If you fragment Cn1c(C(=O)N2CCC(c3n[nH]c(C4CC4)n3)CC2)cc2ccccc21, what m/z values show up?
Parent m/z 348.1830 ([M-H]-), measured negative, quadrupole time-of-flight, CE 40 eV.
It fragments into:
162.1037	100
348.1833	40
174.1035	28
130.0660	15
147.0806	8
Ion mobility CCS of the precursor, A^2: 196.7
